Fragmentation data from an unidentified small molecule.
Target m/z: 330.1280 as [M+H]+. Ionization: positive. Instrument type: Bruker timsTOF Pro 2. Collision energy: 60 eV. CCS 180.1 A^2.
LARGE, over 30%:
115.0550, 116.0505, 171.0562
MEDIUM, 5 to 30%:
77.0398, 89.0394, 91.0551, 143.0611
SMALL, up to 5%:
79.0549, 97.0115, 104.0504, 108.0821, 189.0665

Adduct [M+H]+ -> M = 330.1280 - 1.0073 = 329.1207 Da
Mass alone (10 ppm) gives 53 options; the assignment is C17H19N3O2S, error +2.8 ppm, RDBE 10.
Explaining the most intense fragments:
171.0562 C10H7N2O+, loss of C7H13NOS
143.0611 C9H7N2+, loss of C8H13NO2S
91.0551 C7H7+, loss of C10H13N3O2S
77.0398 C6H5+, loss of C11H15N3O2S; phenyl
Substructure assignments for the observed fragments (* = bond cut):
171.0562 *C(=O)c1cc(-c2ccccc2)[nH]n1
143.0611 *c1cc(-c2ccccc2)[nH]n1
77.0398 *c1ccccc1
Our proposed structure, O=C(c1cc(-c2ccccc2)[nH]n1)N1CCC2CCC(C1)S2=O, matches the formula C17H19N3O2S.
